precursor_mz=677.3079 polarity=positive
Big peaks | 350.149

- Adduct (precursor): [2M+Na]+
- Based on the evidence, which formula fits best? C18H21N3O3
- Instrument: Bruker timsTOF Pro 2
- CE: 40 eV
- CCS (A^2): 255.5
